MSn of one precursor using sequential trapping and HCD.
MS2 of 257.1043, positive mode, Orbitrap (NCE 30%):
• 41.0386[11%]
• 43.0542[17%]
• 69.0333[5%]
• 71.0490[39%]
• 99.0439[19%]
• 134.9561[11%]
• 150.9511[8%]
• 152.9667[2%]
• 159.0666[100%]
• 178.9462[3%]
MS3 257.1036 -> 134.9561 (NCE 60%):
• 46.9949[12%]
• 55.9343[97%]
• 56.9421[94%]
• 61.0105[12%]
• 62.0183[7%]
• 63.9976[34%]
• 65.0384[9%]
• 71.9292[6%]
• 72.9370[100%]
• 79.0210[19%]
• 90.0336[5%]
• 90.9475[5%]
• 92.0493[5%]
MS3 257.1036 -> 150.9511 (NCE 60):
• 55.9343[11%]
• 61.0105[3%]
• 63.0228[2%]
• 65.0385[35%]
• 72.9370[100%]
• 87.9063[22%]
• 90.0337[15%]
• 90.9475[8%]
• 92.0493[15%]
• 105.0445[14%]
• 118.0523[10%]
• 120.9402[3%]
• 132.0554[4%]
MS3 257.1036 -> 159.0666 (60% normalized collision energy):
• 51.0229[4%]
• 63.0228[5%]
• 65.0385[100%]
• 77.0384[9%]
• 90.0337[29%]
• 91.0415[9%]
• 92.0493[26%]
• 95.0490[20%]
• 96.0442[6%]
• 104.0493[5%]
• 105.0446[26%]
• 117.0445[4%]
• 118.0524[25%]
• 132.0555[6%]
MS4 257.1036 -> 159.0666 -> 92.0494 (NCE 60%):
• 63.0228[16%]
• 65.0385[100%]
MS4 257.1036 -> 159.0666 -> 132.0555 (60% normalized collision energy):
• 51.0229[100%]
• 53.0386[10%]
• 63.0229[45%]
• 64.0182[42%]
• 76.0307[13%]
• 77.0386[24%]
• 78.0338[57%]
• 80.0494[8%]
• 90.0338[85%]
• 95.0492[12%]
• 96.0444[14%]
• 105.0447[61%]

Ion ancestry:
C13H13N4O2+ -(C5H6O2)-> C8H7N4+ -(CHN)-> C7H6N3+
Question: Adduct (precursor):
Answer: [M+H]+
Question: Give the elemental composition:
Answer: C13H12N4O2
Question: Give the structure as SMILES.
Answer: c1cccc2[nH]nc(-c3noc(C4CCOC4)n3)c12
